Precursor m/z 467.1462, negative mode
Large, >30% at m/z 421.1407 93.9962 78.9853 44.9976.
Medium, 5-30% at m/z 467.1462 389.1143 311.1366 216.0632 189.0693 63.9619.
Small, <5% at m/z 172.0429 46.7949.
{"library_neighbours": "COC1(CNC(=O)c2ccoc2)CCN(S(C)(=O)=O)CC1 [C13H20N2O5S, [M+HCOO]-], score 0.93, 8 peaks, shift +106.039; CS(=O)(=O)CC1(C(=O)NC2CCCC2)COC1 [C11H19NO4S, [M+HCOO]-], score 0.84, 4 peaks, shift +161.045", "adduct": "[M+HCOO]-", "candidate_formulas": "C14H24F2N8OS2 (-0.6 ppm), C18H25F3N2O4S (-1.7 ppm), C18H22F4N2O5 (+3.6 ppm); 101 CHNOPSFCl formulas within 5 ppm", "formula": "C18H25F3N2O4S", "smiles": "COC1(CNC(=O)CCc2ccc(C(F)(F)F)cc2)CCN(S(C)(=O)=O)CC1", "instrument": "Orbitrap ID-X", "collision_energy": "NCE 15/20/60 merged"}
